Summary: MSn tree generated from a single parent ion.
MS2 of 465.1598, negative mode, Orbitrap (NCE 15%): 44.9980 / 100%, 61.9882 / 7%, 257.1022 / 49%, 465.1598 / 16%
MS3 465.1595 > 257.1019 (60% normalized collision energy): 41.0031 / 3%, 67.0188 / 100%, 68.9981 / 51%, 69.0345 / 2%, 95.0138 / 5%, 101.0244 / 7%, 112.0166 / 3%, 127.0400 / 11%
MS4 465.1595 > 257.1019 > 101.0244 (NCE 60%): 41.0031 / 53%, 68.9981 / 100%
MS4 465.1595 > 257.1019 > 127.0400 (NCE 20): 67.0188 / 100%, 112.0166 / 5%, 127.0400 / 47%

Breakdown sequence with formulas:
C19H29O13- -(C7H12O7)-> C12H17O6- -(C8H12O3)-> C4H5O3-
C19H29O13- -(C7H12O7)-> C12H17O6- -(C6H10O3)-> C6H7O3-
adduct	[M+HCOO]-
formula	C18H28O11
class	Organooxygen compounds / Carbohydrates and carbohydrate conjugates
smiles	COC(=O)C1=COC(OC2OC(CO)C(O)C(O)C2O)C2C(C)OC(OC)CC12
